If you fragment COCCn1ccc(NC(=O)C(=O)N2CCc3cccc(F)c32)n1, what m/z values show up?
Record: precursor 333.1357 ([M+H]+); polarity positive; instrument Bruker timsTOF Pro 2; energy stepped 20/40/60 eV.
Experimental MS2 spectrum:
81.045  3.3 | 108.056  2.4 [C5H6N3+] | 110.035  3.8 [C4H4N3O+] | 136.051  36.4 [C6H6N3O+] | 138.072  4.6 [C8H9FN+] | 168.077  100.0 | 196.072  4.5 [C8H10N3O3+] | 333.137  5.3 [C16H18FN4O3+]
CCS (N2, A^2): 175.9
